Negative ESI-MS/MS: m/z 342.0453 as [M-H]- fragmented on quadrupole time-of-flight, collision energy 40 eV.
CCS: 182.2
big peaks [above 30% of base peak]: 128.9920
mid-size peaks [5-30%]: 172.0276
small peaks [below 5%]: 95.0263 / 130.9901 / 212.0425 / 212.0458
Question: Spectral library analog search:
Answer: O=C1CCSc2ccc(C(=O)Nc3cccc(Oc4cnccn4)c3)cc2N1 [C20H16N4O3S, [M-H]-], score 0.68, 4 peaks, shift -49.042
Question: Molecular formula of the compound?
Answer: C17H11ClFN3O2
Question: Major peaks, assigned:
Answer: 128.9920 C6H3ClF-
Question: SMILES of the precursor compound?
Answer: c1cncc(Oc2cccc(NC(=O)c3cc(Cl)ccc3F)c2)n1
